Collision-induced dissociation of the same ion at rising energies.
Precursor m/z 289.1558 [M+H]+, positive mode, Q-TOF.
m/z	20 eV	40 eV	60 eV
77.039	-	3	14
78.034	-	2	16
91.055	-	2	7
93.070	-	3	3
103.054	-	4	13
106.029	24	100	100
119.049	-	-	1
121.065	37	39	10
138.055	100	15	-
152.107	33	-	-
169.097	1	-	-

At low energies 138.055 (C7H8NO2+) dominates the spectrum; 106.029 (C6H4NO+) does so at high energies.
fragments: 152.107 C9H14NO+, 138.055 C7H8NO2+, 121.065 C8H9O+, 106.029 C6H4NO+, 103.054 C8H7+, 78.034 C5H4N+, 77.039 C6H5+
formula: C16H20N2O3
smiles: COC(=O)c1cc(CN(C)C(C)c2cccc(O)c2)c[nH]1
